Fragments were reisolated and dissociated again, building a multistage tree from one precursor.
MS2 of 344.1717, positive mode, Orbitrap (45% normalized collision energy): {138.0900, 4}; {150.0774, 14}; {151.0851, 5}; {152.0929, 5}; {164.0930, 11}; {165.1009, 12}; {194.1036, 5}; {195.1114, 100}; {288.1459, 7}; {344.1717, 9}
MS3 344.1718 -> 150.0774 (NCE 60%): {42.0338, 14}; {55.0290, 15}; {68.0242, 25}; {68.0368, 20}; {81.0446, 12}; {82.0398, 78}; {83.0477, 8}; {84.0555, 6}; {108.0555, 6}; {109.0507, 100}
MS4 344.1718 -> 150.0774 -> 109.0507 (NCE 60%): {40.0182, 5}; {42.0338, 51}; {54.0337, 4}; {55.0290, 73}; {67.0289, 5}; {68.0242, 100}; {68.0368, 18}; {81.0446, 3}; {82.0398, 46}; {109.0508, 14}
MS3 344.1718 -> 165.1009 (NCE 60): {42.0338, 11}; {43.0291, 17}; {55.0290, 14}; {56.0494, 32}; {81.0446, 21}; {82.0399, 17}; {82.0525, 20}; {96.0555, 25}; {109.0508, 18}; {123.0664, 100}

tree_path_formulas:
C17H22N5O3+ -(C11H14O3)-> C6H8N5+ -(C2H3N)-> C4H5N4+
C17H22N5O3+ -(C10H11O3)-> C7H11N5+
Adduct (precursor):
[M+H]+
Based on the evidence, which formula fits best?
C17H21N5O3
Structure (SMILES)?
CCC(=O)c1ccc(OCc2nc(N)nc(N3CCOCC3)n2)cc1
Molecule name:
1-(4-{[4-amino-6-(morpholin-4-yl)-1,3,5-triazin-2-yl]methoxy}phenyl)propan-1-one
